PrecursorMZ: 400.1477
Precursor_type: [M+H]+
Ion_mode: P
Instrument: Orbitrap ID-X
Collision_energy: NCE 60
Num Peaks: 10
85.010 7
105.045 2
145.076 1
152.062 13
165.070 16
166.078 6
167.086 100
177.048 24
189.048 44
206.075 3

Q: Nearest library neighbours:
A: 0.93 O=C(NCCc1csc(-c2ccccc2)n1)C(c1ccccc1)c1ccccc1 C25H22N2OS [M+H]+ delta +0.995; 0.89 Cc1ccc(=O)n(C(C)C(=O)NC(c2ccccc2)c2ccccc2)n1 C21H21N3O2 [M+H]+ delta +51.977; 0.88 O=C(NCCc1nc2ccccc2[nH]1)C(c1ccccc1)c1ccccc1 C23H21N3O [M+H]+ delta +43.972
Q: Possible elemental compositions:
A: C24H21N3OS (-0.3 ppm), C16H31ClNO4PS (+1.1 ppm), C15H21N5O8 (+3.5 ppm), C22H26NO2PS (-4.4 ppm), C14H22FN9S2 (-4.9 ppm); 69 CHNOPSFCl formulas within 5 ppm
Q: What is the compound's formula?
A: C24H21N3OS
Q: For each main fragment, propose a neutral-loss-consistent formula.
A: 189.048 C10H9N2S+; 177.048 C9H9N2S+; 167.086 C13H11+; 166.078 C13H10+; 165.070 C13H9+
Q: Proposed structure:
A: O=C(NCCc1csc(-c2ccccn2)n1)C(c1ccccc1)c1ccccc1
